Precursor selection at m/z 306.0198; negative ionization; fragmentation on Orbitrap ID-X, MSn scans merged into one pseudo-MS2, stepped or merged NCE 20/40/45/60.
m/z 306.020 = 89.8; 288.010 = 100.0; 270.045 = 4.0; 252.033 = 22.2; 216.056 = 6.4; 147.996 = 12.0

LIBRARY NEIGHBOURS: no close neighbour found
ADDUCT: [M-H]-
CANDIDATE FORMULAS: C14H11Cl2N3O (-2.7 ppm), C17H6FNO4 (-3.3 ppm), C8H8F2N5O4P (-3.6 ppm), C9H8ClF2N5O3 (-4.2 ppm), C15H14ClNS2 (+4.7 ppm); 38 CHNOPSFCl formulas within 5 ppm
FORMULA: C14H11Cl2N3O
FRAGMENTS: 288.010 C14H8Cl2N3-, 270.045 C14H9ClN3O-, 252.033 C14H7ClN3-, 216.056 C14H6N3-, 147.996 C8H3ClN-
GROUPS: amide; benzene ring; pyridine; aryl chloride
SMILES: CC(=NNC(=O)c1ccncc1)c1ccc(Cl)c(Cl)c1
